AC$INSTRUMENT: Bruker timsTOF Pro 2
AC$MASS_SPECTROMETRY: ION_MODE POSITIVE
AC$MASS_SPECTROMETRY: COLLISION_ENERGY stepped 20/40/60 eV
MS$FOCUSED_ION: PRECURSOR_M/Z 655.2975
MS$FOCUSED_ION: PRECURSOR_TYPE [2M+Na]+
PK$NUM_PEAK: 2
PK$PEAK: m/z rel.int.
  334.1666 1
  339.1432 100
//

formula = C16H20N4O3
